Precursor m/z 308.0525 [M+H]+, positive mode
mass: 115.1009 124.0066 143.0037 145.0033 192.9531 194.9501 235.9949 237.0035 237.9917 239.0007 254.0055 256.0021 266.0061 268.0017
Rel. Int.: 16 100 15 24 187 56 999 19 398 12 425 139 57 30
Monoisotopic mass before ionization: 307.0445. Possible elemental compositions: C13H5N7O3 (-0.5 ppm), C12H15ClFNO3S (+2.3 ppm), C18H7F2NO2 (+2.4 ppm), C12H9F4NO4 (-5.0 ppm), C13H10FN3O3S (+8.3 ppm); 70 CHNOPSFCl formulas within 10 ppm. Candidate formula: C12H15ClFNO3S. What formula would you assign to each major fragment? 266.0061 C9H10ClFNO3S+; 254.0055 C8H10ClFNO3S+; 235.9949 C8H8ClFNO2S+; 192.9531 C6H3ClFO2S+; 124.0066 C2H6NO3S+. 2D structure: CC1CCOCCN1S(=O)(=O)c1c(F)cccc1Cl. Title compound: 4-(2-chloro-6-fluorobenzenesulfonyl)-5-methyl-1,4-oxazepane. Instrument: Bruker timsTOF Pro 2. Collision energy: 20 eV. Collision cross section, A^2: 153.7.
